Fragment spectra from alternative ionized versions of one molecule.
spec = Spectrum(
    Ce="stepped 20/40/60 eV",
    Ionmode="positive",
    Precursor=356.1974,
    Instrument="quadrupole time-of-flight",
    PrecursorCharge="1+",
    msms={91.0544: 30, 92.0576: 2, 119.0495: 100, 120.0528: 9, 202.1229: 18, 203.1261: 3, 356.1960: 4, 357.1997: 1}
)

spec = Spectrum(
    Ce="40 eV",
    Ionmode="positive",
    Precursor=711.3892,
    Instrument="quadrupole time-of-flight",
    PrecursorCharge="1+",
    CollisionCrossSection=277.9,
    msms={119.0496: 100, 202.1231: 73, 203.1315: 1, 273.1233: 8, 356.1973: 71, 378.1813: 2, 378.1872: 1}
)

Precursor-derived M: 355.1901 from 356.1974 as [M+H]+; 355.1910 from 711.3892 as [2M+H]+.
Q: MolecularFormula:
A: C20H25N3O3
Q: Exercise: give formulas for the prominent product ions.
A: from the [2M+H]+ precursor, 356.1973 C20H26N3O3+, 202.1231 C13H16NO+, 119.0496 C8H7O+
Q: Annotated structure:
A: c1cc(C)ccc1C(=O)N1CCCCC1c1nnc(C2CCOCC2)o1
